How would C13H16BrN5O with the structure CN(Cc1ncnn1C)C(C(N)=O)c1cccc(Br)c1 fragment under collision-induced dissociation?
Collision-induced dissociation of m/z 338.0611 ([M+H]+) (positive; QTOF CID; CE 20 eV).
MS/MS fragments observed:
96.056	2
133.053	5
197.992	31
211.971	5
225.986	2
227.018	3
255.014	100
293.040	93
295.020	4
338.062	41
CCS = 166.7
